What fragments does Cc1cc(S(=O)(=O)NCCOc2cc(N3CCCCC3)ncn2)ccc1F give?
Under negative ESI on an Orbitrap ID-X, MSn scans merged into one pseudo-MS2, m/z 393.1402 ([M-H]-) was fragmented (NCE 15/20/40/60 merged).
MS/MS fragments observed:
41.014|0.023
41.998|0.033
95.025|0.028 <C4H3N2O->
108.082|0.057
109.028|0.025 <C4H3N3O->
110.036|0.041 <C4H4N3O->
120.020|0.020 <C5H2N3O->
122.036|0.053 <C5H4N3O->
178.098|1.000 <C9H12N3O->
